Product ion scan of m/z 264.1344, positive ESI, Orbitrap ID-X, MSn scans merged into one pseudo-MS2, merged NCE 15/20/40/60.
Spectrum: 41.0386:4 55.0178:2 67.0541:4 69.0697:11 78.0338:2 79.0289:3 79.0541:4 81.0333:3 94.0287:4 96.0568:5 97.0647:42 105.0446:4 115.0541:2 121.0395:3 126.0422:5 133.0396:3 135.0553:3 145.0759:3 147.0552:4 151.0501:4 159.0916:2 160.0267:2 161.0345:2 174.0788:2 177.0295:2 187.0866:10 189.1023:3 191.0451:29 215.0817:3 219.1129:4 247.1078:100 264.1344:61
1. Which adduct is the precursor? [M+H]+
2. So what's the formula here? C13H17N3O3
3. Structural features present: amide; methoxy; pyridine
4. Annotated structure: C1(C(=O)Nc2cnc(OC)c(C(N)=O)c2)CC1(C)C
